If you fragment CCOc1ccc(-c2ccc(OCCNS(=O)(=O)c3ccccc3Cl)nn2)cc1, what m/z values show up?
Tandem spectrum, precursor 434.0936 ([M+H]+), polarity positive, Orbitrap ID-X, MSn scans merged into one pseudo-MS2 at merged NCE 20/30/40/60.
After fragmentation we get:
ProductMz | rel. int.
53.0021 | 7
65.0385 | 14
75.0228 | 32
93.0334 | 7
109.0521 | 6
110.9996 | 7
111.0440 | 6
129.0101 | 19
139.0057 | 57
144.0443 | 9
162.0549 | 6
174.9616 | 46
189.0658 | 47
217.0973 | 100
218.0038 | 67
434.0933 | 12
